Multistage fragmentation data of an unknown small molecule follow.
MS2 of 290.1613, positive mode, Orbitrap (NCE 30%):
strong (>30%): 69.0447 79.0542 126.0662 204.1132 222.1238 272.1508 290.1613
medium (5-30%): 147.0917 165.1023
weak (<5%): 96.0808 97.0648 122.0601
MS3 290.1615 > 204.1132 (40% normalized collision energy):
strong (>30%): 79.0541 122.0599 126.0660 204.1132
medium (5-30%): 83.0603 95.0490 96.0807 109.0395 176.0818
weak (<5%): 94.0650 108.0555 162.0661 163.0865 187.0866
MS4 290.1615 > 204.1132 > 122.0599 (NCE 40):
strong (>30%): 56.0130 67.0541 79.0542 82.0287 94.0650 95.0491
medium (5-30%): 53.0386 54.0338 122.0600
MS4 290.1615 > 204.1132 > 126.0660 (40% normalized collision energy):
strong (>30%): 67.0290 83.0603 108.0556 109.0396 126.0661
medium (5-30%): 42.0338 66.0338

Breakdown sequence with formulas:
C14H20N5O2+ -(C3H6N2O)-> C11H14N3O+ -(C4H6N2)-> C7H8NO+
C14H20N5O2+ -(C3H6N2O)-> C11H14N3O+ -(C6H6)-> C5H8N3O+
Q: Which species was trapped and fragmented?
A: [M+H]+
Q: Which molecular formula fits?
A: C14H19N5O2
Q: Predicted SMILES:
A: Cc1cc(=O)[nH]c(NC2CC(Cn3cccn3)CC2O)n1
Q: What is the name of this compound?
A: rac-2-{[(1R,2R)-2-hydroxy-4-[(1H-pyrazol-1-yl)methyl]cyclopentyl]amino}-6-methylpyrimidin-4-ol
